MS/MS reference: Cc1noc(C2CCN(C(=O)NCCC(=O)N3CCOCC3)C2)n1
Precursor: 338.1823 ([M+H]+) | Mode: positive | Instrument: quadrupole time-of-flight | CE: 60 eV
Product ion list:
mz,intensity
70.030,11
70.066,9
80.050,4
81.034,6
83.025,11
88.076,100
95.061,3
96.045,3
97.077,7
98.024,9
98.061,3
109.077,3
114.055,36
114.092,8
125.071,26
137.071,8
142.087,37
151.052,3
154.098,6
180.078,62
Collision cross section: 183.6
